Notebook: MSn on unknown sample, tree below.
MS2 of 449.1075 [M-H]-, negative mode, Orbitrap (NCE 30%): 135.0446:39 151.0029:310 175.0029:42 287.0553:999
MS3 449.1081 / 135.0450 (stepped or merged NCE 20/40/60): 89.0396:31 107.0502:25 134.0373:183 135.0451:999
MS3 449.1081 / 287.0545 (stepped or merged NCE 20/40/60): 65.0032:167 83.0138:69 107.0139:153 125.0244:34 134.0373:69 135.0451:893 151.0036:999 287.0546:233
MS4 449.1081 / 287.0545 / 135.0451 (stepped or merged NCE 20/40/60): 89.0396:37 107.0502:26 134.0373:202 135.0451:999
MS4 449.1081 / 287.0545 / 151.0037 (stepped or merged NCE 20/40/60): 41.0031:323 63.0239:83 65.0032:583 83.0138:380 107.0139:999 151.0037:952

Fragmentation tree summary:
C21H21O11-, minus C13H14O9 gives C8H7O2-
C21H21O11-, minus C6H10O5 gives C15H11O6-, minus C7H4O4 gives C8H7O2-
C21H21O11-, minus C6H10O5 gives C15H11O6-, minus C8H8O2 gives C7H3O4-
1. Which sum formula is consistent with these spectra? C21H22O11
2. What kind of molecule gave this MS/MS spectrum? Flavonoid glycosides
3. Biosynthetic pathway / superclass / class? Shikimates and Phenylpropanoids / Flavonoids / Flavanones
4. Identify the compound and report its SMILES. O=C1CC(c2ccc(O)c(O)c2)Oc2cc(OC3OC(CO)C(O)C(O)C3O)cc(O)c21
5. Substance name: Eriodictyol-7-O-glucoside
